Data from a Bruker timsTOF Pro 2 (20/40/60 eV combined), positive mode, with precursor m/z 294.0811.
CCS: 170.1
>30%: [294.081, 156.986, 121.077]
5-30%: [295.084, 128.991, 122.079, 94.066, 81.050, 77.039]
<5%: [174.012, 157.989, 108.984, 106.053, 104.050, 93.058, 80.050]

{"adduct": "[M+H]+", "precursor_ion": "C14H14ClFN3O+", "formula": "C14H13ClFN3O", "smiles": "O=C(NC1CCc2[nH]ncc2C1)c1cc(F)ccc1Cl"}
